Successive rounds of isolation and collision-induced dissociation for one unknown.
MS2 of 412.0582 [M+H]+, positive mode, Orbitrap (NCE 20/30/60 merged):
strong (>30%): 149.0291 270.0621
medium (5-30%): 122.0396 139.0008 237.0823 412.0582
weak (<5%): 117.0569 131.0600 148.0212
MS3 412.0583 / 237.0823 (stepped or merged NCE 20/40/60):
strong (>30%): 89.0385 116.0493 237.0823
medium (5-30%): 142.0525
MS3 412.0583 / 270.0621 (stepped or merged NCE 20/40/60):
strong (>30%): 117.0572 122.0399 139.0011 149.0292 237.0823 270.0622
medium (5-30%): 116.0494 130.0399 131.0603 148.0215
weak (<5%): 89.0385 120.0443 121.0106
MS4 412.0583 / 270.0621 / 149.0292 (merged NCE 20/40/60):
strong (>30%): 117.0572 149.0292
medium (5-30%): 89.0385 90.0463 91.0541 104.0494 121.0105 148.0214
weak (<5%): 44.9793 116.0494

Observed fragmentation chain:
C20H15FN3O2S2+, minus C5H4NO2S gives C15H11FN2S+
What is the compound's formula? C20H14FN3O2S2. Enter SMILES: O=S(=O)(Nc1ccccc1-c1csc(-c2ccccc2F)n1)c1cccnc1.
